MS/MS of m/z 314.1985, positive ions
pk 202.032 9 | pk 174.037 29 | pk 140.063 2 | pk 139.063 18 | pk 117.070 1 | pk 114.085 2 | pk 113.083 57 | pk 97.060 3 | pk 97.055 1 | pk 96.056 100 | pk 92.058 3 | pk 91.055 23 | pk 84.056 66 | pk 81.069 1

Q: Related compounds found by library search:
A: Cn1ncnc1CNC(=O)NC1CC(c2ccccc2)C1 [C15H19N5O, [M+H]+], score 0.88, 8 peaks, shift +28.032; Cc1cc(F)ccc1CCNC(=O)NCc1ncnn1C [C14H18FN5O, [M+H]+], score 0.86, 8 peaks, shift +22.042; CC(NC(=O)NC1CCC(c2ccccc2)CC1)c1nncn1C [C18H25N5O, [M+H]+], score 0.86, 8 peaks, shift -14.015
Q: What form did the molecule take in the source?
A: [M+H]+
Q: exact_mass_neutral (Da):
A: 313.1903
Q: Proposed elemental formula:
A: C17H23N5O
Q: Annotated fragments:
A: 113.083 C4H9N4+, 96.056 C4H6N3+, 84.056 C3H6N3+
Q: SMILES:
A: Cn1ncnc1CNC(=O)NCC1(Cc2ccccc2)CCC1
Q: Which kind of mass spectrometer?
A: Bruker timsTOF Pro 2
Q: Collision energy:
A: 40 eV
Q: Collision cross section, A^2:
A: 174.7
